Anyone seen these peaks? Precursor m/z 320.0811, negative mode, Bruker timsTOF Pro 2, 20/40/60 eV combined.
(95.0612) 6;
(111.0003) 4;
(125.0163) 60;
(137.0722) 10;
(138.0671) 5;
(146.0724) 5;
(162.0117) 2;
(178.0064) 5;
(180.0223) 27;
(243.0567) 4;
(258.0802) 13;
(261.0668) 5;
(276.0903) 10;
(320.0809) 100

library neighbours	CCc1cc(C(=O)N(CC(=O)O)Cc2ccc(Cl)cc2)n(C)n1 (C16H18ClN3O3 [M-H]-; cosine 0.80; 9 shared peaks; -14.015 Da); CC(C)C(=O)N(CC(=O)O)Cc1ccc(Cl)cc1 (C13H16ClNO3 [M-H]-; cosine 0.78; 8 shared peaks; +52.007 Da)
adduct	[M-H]-
candidate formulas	C15H16ClN3O3 (+1.1 ppm), C16H19NO2S2 (+8.3 ppm), C11H20N3O4PS (-8.8 ppm); 66 CHNOPSFCl formulas within 10 ppm
formula	C15H16ClN3O3
smiles	O=C(c1cc(C)n(C)n1)N(CC(=O)O)Cc1ccc(Cl)cc1
